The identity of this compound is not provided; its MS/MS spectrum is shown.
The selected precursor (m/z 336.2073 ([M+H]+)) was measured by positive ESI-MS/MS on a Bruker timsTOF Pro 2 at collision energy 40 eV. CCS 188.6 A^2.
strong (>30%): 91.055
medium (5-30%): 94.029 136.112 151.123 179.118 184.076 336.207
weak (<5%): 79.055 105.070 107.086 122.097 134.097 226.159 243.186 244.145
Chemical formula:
C21H25N3O
Putative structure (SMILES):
O=C(c1cc[nH]c1)N1CC2CCC1C1CN(Cc3ccccc3)CC21
